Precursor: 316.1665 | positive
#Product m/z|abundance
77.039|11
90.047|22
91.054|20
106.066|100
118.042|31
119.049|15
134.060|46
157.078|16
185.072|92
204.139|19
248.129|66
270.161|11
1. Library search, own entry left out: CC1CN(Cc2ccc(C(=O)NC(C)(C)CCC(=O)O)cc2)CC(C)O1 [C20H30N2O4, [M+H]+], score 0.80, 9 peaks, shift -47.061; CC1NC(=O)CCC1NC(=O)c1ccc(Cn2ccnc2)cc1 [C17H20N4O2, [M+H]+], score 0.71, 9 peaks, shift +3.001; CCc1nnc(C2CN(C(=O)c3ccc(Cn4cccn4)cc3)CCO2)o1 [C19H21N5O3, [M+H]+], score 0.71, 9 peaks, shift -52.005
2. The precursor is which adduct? [M+H]+
3. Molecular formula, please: C17H21N3O3
4. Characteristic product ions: 91.054 = benzyl/tropylium, 77.039 = phenyl
5. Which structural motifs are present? carboxylic acid; amide; benzene ring; pyrazole
6. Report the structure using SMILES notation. CCC(C)C(NC(=O)c1ccc(Cn2cccn2)cc1)C(=O)O
7. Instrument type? Bruker timsTOF Pro 2
8. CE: stepped 20/40/60 eV
9. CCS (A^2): 187.3
